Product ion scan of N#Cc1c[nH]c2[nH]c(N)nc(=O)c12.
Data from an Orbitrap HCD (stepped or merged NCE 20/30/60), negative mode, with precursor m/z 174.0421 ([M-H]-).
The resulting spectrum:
**+++, 30-100%** 157.0147 [C7HN4O-], 174.0411 [C7H4N5O-]
**++, 5-30%** 129.0198 [C6HN4-], 131.0352 [C6H3N4-]
